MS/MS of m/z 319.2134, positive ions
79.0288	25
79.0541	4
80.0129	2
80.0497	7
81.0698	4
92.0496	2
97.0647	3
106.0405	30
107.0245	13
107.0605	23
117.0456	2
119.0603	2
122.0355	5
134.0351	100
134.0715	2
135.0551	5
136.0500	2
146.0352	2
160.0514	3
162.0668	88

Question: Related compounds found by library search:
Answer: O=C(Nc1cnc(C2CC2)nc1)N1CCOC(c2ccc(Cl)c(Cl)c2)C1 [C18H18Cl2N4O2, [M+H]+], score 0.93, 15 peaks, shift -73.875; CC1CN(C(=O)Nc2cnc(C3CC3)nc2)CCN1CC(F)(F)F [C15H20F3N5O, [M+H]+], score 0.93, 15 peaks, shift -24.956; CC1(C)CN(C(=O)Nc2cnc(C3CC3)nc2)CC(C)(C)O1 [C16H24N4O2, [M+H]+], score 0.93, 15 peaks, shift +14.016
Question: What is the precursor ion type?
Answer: [M+H]+
Question: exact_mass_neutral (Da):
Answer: 318.2056
Question: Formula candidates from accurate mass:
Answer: C17H26N4O2 (+1.7 ppm), C16H31ClN2O2 (-4.0 ppm), C16H30O6 (+5.9 ppm), C10H23FN10O (+6.6 ppm), C15H25F3N4 (+9.4 ppm); 13 CHNOPSFCl formulas within 10 ppm
Question: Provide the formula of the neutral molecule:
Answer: C17H26N4O2
Question: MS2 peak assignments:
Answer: 162.0668 C8H8N3O+, 134.0351 C6H4N3O+, 106.0405 C5H4N3+
Question: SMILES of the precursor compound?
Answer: CCCN(CC1CCCCO1)C(=O)Nc1cnc(C2CC2)nc1
Question: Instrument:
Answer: Bruker timsTOF Pro 2
Question: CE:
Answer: 60 eV
Question: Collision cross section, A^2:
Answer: 184.2
